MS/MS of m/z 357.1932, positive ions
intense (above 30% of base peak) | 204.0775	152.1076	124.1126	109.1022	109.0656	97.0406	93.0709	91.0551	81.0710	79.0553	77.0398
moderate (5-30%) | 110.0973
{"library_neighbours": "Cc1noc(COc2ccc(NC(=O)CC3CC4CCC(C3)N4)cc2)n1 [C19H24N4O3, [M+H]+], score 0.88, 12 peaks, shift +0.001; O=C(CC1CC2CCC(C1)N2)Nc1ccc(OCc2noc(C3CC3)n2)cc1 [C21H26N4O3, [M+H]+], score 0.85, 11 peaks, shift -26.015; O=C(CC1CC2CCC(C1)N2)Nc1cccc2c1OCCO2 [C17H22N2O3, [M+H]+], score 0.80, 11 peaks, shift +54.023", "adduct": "[M+H]+", "formula": "C19H24N4O3", "fragments": "152.1076 C9H14NO+; 124.1126 C8H14N+; 97.0406 C4H5N2O+; 93.0709 C7H9+; 91.0551 C7H7+; 81.0710 C6H9+; 79.0553 C6H7+; 77.0398 C6H5+", "smiles": "Cc1nc(COc2ccc(NC(=O)CC3CC4CCC(C3)N4)cc2)no1", "name": "2-{8-azabicyclo[3.2.1]octan-3-yl}-N-{4-[(5-methyl-1,2,4-oxadiazol-3-yl)methoxy]phenyl}acetamide", "instrument": "Bruker timsTOF Pro 2", "collision_energy": "60 eV", "ccs": "184.5"}
